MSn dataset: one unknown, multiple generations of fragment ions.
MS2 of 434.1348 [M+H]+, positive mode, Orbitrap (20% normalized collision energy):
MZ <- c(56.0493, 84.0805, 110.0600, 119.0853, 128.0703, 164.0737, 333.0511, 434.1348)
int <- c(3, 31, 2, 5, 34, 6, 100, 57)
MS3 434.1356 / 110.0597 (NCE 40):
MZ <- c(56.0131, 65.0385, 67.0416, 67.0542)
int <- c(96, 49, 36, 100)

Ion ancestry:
C18H23F3N3O4S+, minus C12H15F3N2O3S gives C6H8NO+
FORMULA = C18H22F3N3O4S
SMILES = CCn1c(=O)c2c(C)c(C(=O)N3CCC(O)CC3)sc2n(CCC(F)(F)F)c1=O
